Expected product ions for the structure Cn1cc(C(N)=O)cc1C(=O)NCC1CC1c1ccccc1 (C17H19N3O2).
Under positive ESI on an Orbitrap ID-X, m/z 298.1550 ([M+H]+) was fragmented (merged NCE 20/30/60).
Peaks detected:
ProductMz|norm. int. %|assignment
53.039|5|C4H5+
67.042|7|C4H5N+
80.049|8|C5H6N+
82.065|86|C5H8N+
91.054|62|C7H7+
94.065|4|C6H8N+
108.044|57|C6H6NO+
116.062|10|C9H8+
125.071|49|C6H9N2O+
129.070|8|C10H9+
131.085|30|C10H11+
151.050|100|C7H7N2O2+
257.095|8|
281.129|4|C17H17N2O2+
298.155|16|C17H20N3O2+
